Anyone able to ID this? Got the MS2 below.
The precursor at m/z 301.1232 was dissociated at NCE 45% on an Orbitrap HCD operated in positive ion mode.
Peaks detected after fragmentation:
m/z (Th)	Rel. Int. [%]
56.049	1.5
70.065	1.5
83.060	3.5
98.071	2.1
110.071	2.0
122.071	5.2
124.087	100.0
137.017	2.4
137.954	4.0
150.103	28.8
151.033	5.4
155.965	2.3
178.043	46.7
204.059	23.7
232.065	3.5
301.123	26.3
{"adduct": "[M+H]+", "formula": "C14H16N6S", "smiles": "Cn1ccnc1N1CCN(c2nc3cnccc3s2)CC1"}
